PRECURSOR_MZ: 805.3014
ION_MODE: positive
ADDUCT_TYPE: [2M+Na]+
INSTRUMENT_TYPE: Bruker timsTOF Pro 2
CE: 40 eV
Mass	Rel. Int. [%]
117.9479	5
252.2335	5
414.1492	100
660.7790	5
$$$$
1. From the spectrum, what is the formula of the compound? C19H25N3O4S
